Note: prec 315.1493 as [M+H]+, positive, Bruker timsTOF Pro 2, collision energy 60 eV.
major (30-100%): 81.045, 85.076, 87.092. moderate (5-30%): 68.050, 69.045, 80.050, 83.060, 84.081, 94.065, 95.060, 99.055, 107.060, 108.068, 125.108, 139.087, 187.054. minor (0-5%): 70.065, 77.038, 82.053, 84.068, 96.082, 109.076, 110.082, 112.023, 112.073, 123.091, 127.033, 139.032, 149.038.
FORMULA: C13H22N4O3S
PRECURSOR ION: C13H23N4O3S+
NAME: 1-{4-[(5-tert-butyl-1H-pyrazol-4-yl)sulfonyl]piperazin-1-yl}ethan-1-one
SMILES: C1CN(S(=O)(=O)c2cn[nH]c2C(C)(C)C)CCN1C(C)=O
